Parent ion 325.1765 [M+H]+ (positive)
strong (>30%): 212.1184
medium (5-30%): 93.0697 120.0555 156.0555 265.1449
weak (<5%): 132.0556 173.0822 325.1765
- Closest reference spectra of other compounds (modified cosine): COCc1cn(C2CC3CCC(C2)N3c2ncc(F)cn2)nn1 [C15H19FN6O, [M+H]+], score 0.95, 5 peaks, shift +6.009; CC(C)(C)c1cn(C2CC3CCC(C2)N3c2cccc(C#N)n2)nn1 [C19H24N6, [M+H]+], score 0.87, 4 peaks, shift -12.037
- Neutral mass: 324.1699
- Possible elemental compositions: C17H20N6O (-2.0 ppm), C16H24N2O5 (+2.2 ppm), C14H29FN2OS2 (-4.0 ppm), C19H29ClS (+4.2 ppm), C11H25ClN6O3 (+4.8 ppm); 18 CHNOPSFCl formulas within 5 ppm
- Which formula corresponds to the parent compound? C17H20N6O
- Can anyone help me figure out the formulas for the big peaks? 212.1184 C13H14N3+, 156.0555 C9H6N3+, 120.0555 C6H6N3+, 93.0697 C7H9+
- Structure, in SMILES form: c1(C#N)cccnc1N1C2CCC1CC(n1cc(COC)nn1)C2
- Instrument: Orbitrap ID-X
- Collision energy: NCE 20%
